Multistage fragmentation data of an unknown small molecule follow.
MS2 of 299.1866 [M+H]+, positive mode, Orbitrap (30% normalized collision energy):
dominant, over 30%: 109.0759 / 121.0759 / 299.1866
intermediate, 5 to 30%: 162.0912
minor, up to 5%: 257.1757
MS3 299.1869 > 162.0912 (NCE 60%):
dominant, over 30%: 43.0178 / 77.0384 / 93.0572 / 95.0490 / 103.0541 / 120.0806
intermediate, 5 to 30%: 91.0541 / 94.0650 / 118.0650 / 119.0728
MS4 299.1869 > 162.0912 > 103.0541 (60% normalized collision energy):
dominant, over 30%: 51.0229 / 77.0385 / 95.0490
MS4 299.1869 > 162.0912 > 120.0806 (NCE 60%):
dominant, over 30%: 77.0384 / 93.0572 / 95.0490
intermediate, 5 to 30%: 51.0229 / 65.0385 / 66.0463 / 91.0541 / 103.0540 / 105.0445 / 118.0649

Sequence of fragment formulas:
C17H23N4O+ -(C7H11N3)-> C10H12NO+ -(C2H5NO)-> C8H7+
C17H23N4O+ -(C7H11N3)-> C10H12NO+ -(C2H2O)-> C8H10N+
- Neutral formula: C17H22N4O
- Tentative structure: CC(=O)Nc1cccc(C(C)NCc2cnc3n2CCC3)c1
